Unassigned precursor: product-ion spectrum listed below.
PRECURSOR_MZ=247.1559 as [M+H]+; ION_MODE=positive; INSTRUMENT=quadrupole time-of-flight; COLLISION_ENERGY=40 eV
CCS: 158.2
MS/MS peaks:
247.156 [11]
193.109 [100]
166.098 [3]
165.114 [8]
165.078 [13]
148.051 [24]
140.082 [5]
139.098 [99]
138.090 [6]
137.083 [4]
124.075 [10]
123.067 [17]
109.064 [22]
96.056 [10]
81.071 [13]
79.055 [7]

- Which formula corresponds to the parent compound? C13H18N4O
- Tentative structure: CN(C)c1ncncc1NC(=O)C1CC=CCC1
